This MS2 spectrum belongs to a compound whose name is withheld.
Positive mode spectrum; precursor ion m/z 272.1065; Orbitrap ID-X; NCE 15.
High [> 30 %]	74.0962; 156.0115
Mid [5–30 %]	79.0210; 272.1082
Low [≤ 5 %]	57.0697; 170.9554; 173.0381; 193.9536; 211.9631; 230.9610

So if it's [M+H]+, the molecule itself is 272.1065 - 1.0073 = 271.0992 Da.
Formula: C11H17N3O3S, +0.6 ppm, RDBE 5 (one of 14 candidates at 5 ppm).
Fragment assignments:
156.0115 C6H6NO2S+, loss of C5H12N2O
74.0962 C4H12N+, loss of C7H6N2O3S
57.0697 C4H9+, loss of C7H9N3O3S; butyl cation
Is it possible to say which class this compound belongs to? Benzenesulfonamides
The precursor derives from Carbutamide (C11H17N3O3S), SMILES CCCCNC(=O)NS(=O)(=O)c1ccc(N)cc1.
